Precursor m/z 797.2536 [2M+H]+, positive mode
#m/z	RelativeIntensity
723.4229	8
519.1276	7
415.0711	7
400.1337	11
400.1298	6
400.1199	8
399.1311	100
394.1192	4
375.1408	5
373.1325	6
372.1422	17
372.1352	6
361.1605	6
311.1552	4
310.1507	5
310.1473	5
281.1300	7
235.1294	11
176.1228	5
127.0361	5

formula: C17H20F2N4O3S
precursor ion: C34H41F4N8O6S2+
smiles: C1(=O)C(NS(=O)(=O)Cc2c(F)cccc2F)CCCN1c1ccnn1CC
instrument: Bruker timsTOF Pro 2
collision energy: 20/40/60 eV combined
ccs: 271.2
